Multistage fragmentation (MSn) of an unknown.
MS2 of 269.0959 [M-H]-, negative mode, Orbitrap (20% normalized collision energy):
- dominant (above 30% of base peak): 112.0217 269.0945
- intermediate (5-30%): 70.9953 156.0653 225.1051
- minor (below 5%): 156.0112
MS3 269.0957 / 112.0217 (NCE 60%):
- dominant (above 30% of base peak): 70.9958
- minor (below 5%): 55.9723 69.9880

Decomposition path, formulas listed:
C12H17N2O3S-, minus C7H11NO3 gives C5H6NS-
Formula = C12H18N2O3S
Smiles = CCC(C)C(NC(=O)c1sc(C)nc1C)C(=O)O
